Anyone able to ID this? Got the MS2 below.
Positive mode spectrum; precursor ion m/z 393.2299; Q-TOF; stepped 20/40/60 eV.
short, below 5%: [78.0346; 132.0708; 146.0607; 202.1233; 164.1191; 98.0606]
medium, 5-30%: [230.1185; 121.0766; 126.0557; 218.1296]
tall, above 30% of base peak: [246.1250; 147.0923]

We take [M+H]+, so the intact neutral weighs 393.2299 - 1.0073 = 392.2226 Da.
Accurate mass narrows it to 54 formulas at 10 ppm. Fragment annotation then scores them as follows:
C20H29FN4O3 +0.6 ppm, 100%
C21H33N2O3P -0.7 ppm, 100%
C23H28N4O2 +3.6 ppm, 100%
C18H29ClN8 +5.7 ppm, 100%
The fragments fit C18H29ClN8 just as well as C23H28N4O2, but the true formula is C23H28N4O2 (+3.6 ppm, RDBE 12).
So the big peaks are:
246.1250 C13H16N3O2+, loss of C10H13N
230.1185 C14H16NO2+, loss of C9H13N3
218.1296 C12H16N3O+, loss of C11H13NO
147.0923 C9H11N2+, loss of C14H18N2O2
146.0607 C9H8NO+, loss of C14H21N3O
132.0708 C8H8N2+, loss of C15H21N2O2
126.0557 C6H8NO2+, loss of C17H21N3
121.0766 C7H9N2+, loss of C16H20N2O2
78.0346 C5H4N+, loss of C18H25N3O2
Substructures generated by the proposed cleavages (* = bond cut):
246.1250 *C(=O)CCC(=O)N1CCN(c2ccccn2)CC1
230.1185 *C(=O)CCC(=O)N1CCCc2ccc(C)cc21
218.1296 *CCC(=O)N1CCN(c2ccccn2)CC1
147.0923 *CCN(CC*)c1ccccn1
Output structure Cc1ccc2c(c1)N(C(=O)CCC(=O)N1CCN(c3ccccn3)CC1)CCC2, formula C23H28N4O2.
Similar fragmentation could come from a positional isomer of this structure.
